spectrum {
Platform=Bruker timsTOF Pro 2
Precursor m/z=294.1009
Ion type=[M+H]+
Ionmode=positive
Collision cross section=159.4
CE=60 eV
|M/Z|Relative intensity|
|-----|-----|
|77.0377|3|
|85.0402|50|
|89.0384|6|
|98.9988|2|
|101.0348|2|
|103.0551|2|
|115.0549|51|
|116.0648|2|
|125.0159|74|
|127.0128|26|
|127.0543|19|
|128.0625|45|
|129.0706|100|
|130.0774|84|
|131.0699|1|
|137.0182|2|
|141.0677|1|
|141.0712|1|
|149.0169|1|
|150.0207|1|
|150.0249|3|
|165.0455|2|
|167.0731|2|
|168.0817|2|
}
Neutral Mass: 293.0931
Precursor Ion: C14H17ClN3O2+
Formula: C14H16ClN3O2
Groups: amide, urea, benzene ring, pyrrolidine, aryl chloride
Smiles: c1(Cl)cccc(C2CCCN2C(=O)C2CNC(=O)N2)c1
Name: 4-[2-(3-chlorophenyl)pyrrolidine-1-carbonyl]imidazolidin-2-one
